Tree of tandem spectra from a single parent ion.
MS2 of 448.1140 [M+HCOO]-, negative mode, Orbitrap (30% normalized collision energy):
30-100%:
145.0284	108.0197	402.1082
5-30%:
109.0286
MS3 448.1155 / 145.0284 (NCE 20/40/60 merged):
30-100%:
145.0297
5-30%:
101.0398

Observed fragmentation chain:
C23H18N3O7-, minus C16H15O6 gives C7H3N3O-
1. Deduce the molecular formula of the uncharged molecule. C22H17N3O5
2. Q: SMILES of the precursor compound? O=C(Nc1cnn(CC2COc3ccccc3O2)c1)c1cc(=O)c2ccccc2o1
